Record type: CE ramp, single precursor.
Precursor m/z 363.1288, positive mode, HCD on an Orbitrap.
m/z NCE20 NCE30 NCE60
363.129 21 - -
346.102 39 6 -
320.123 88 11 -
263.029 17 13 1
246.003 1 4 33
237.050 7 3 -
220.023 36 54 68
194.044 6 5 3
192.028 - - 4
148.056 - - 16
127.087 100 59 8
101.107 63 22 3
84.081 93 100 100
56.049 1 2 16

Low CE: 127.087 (C6H11N2O+) most intense. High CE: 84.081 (C5H10N+) most intense.
ADDUCT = [M+H]+
FRAGMENTS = 346.102 C17H17FN3O2S+, 320.123 C16H19FN3OS+, 263.029 C12H8FN2O2S+, 246.003 C12H5FNO2S+, 220.023 C11H7FNOS+, 127.087 C6H11N2O+, 101.107 C5H13N2+, 84.081 C5H10N+
FORMULA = C17H19FN4O2S
CLASS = Thiophenes / Thiophene carboxylic acids and derivatives
SMILES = NC(=O)Nc1cc(-c2cccc(F)c2)sc1C(=O)NC1CCCNC1
